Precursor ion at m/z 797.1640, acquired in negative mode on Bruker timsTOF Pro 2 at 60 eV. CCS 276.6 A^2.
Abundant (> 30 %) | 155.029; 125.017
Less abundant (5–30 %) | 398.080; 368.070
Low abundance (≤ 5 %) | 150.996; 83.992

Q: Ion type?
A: [2M-H]-
Q: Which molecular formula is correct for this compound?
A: C17H16F3N3O3S
Q: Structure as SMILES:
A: O=C(Nc1nc2c(s1)COCC2)NC1(c2cccc(OC(F)(F)F)c2)CC1
